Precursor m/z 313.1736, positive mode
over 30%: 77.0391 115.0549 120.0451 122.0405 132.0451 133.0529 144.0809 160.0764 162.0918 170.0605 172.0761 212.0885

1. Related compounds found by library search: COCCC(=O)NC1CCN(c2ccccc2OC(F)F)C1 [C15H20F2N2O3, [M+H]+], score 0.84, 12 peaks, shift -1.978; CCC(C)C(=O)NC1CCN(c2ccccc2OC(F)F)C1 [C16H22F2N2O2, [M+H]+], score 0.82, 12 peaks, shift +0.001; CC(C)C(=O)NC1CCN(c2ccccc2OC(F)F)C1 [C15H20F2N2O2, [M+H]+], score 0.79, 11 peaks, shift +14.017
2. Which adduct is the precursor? [M+H]+
3. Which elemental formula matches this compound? C16H22F2N2O2
4. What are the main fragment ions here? 172.0761 C11H10NO+; 170.0605 C11H8NO+; 144.0809 C10H10N+
5. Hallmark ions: 77.0391 = phenyl
6. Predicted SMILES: C(C(=O)NC1CCN(c2ccccc2OC(F)F)C1)C(C)C
7. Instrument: Bruker timsTOF Pro 2
8. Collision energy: 60 eV
